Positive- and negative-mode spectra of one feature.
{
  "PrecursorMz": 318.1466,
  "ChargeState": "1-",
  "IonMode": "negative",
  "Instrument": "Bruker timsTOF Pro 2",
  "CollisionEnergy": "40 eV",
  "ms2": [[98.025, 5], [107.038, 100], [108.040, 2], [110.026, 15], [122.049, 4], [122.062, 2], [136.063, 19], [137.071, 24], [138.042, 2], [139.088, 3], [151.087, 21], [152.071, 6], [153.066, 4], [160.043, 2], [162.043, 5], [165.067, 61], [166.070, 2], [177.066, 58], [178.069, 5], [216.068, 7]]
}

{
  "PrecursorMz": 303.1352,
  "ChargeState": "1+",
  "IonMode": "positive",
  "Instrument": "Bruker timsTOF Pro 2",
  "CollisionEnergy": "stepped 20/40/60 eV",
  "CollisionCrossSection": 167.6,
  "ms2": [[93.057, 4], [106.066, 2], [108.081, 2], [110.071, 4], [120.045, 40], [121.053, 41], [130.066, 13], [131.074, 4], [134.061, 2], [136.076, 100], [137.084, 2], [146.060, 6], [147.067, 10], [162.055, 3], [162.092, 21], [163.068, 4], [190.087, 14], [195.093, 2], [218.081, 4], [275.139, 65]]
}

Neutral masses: 319.1539 from 318.1466 as [M-H]-, 319.1545 from 303.1352 as [M+H-NH3]+.
- What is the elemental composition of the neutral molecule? C16H21N3O4
- Annotated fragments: from the [M+H-NH3]+ precursor, 275.139 C15H19N2O3+, 162.092 C10H12NO+, 136.076 C8H10NO+, 121.053 C7H7NO+, 120.045 C7H6NO+
- Annotation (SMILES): COc1ccccc1N1CC(C(=O)NC(C)(C)C(N)=O)CC1=O
